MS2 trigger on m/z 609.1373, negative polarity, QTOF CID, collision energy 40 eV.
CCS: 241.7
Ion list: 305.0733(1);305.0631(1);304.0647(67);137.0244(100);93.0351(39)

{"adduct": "[2M-H]-", "neutral_mass": "305.0722", "precursor_ion": "C30H29N2O8S2-", "fragments": "304.0647 C15H14NO4S-, 137.0244 C7H5O3-, 93.0351 C6H5O-", "formula": "C15H15NO4S", "rdbe": "9", "groups": "carboxylic acid, amide, benzene ring, thiophene", "name": "4-{2-[(4-methylthiophen-3-yl)formamido]ethoxy}benzoic acid", "smiles": "Cc1cscc1C(=O)NCCOc1ccc(C(=O)O)cc1"}
